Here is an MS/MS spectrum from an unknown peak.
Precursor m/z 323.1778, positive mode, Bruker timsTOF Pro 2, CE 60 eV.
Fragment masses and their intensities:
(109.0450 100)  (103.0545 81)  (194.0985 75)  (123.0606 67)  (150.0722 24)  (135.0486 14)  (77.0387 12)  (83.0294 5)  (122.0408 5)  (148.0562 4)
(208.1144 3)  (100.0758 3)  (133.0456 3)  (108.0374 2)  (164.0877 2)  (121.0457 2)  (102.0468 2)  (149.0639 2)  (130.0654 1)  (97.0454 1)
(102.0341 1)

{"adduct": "[M+H]+", "fragments": "194.0985 C11H13FNO+, 150.0722 C9H9FN+, 135.0486 C8H6FN+, 109.0450 C7H6F+, 77.0387 C6H5+", "diagnostic_ions": "109.0450 = fluorobenzyl; 100.0758 = methylene-morpholinium; 77.0387 = phenyl", "formula": "C17H23FN2O3", "smiles": "O=C(C(c1ccccc1F)N1CCOCC1)N1CCCOCC1"}
